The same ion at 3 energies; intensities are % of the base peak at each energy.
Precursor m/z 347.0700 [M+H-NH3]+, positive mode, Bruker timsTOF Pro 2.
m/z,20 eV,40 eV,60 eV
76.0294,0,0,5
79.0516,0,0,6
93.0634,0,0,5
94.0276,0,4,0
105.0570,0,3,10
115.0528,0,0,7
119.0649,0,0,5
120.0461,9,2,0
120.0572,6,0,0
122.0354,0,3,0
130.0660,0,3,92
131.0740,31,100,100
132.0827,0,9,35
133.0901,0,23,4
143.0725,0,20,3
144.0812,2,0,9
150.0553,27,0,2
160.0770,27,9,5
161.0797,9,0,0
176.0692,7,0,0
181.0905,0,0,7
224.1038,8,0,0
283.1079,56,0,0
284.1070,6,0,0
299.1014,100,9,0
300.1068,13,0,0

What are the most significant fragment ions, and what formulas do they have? 283.1079 C16H15N2O3+, 160.0770 C10H10NO+, 150.0553 C8H8NO2+, 143.0725 C10H9N+, 133.0901 C9H11N+, 131.0740 C9H9N+, 130.0660 C9H8N+. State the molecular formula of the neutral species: C16H17N3O5S. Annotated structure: c1cc(S(N)(=O)=O)cc2c1N(CCOc1ccccc1[N+](=O)[O-])CC2.
